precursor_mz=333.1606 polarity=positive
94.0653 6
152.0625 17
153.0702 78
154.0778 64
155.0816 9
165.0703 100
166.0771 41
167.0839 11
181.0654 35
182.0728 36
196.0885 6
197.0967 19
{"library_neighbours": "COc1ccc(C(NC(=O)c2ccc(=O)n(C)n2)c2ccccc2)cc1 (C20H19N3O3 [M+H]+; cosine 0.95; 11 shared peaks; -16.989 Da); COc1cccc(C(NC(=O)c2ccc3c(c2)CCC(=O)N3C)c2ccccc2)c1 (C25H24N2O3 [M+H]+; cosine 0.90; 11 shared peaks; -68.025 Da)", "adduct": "[M+H]+", "neutral_mass": "332.1525", "candidate_formulas": "C21H20N2O2 (+2.5 ppm), C16H18F2N6 (-8.4 ppm), C14H25N2O5P (+9.7 ppm); 53 CHNOPSFCl formulas within 10 ppm", "formula": "C21H20N2O2", "fragments": "165.0703 C13H9+, 154.0778 C12H10+, 153.0702 C12H9+", "smiles": "COc1ccc(C(NC(=O)c2ccc(C)nc2)c2ccccc2)cc1", "instrument": "Bruker timsTOF Pro 2", "collision_energy": "60 eV", "ccs": "193.7"}
